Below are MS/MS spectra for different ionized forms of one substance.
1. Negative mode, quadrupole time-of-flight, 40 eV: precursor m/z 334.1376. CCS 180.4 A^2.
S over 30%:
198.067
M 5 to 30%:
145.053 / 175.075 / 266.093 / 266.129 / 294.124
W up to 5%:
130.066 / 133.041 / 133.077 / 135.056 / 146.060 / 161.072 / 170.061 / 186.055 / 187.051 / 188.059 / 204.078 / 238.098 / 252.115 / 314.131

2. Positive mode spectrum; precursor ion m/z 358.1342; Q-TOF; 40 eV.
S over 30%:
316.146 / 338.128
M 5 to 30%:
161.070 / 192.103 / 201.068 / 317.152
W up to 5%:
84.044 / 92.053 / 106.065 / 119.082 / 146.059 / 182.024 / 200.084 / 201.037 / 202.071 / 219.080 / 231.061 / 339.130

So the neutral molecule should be 335.1449 from 334.1376 as [M-H]-, 335.1450 from 358.1342 as [M+Na]+.
{"formula": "C17H19F2N3O2", "fragments": "from the [M-H]- precursor, 314.131 C17H17FN3O2-, 294.124 C17H16N3O2-, 266.129 C16H16N3O-, 266.093 C15H12N3O2-, 198.067 C11H8N3O-", "smiles": "Cc1ccc(-n2[nH]c(C(=O)N3CCCCC3C(F)F)cc2=O)cc1"}
